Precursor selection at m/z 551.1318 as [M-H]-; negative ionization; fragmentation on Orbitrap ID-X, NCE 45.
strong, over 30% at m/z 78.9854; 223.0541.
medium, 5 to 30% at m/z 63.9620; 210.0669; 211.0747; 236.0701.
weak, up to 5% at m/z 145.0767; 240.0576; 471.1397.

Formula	C26H22F2N6O4S
Smiles	Cc1cc2cc(C(=O)c3cnn(-c4cnc(Oc5c(F)cccc5F)cc4C)c3N)[nH]c2cc1NS(C)(=O)=O
